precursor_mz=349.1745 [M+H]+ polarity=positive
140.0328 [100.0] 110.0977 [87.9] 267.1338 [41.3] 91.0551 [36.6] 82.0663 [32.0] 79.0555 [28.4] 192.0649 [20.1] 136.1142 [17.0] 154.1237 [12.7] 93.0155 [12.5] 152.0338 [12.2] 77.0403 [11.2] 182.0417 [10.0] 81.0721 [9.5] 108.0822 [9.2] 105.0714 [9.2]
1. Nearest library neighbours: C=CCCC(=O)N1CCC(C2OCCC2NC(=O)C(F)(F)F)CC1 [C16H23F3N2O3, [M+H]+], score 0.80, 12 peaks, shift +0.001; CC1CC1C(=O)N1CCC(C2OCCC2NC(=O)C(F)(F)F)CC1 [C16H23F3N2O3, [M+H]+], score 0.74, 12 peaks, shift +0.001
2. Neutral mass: 348.1661
3. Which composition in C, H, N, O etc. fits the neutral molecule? C16H23F3N2O3
4. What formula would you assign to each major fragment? 154.1237 C9H16NO+, 140.0328 C4H5F3NO+, 110.0977 C7H12N+, 82.0663 C5H8N+, 81.0721 C6H9+
5. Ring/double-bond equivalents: 5
6. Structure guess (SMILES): O=C(C1CCC1)N1CCC(C2OCCC2NC(=O)C(F)(F)F)CC1
7. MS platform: Bruker timsTOF Pro 2
8. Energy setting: 60 eV
9. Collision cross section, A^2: 253.1
